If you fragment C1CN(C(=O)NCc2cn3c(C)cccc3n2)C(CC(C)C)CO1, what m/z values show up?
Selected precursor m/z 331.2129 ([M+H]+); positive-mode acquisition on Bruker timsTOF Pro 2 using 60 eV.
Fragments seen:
92.0502 58 C6H6N+
117.0456 91 C7H5N2+
119.0612 202 C7H7N2+
145.0770 999 C9H9N2+
